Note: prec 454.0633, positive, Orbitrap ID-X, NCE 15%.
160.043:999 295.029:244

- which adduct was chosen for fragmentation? [M+H]+
- Exact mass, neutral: 453.0561
- Possible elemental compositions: C19H17ClFN3O5S (-0.3 ppm), C19H19NO8S2 (+1.8 ppm), C19H20Cl2F3NO2S (+3.6 ppm), C13H12F5N9S2 (-3.8 ppm), C13H20N5O7PS2 (+4.1 ppm); 186 CHNOPSFCl formulas within 5 ppm
- Which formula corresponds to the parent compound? C19H17ClFN3O5S
- Elemental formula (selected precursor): C19H18ClFN3O5S+
- What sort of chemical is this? Amino acids, peptides, and analogues
- Functional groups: carboxylic acid; amide; lactam; thioether; benzene ring; aryl fluoride; aryl chloride
- Which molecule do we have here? Flucloxacillin
- Predicted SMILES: Cc1onc(-c2c(F)cccc2Cl)c1C(=O)NC1C(=O)N2C1SC(C)(C)C2C(=O)O
